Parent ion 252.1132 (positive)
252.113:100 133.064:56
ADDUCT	[M+H]+
CANDIDATE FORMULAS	C15H13N3O (+0.2 ppm), C7H14F5N3O (+0.9 ppm), C7H15ClFN7 (-0.9 ppm), C7H17N5O3S (+2.8 ppm); 5 CHNOPSFCl formulas within 5 ppm
FORMULA	C15H13N3O
SMILES	n1ccccc1-c1noc(-c2cc(C)ccc2C)n1
INSTRUMENT	Orbitrap ID-X
COLLISION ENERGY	20% (normalized)
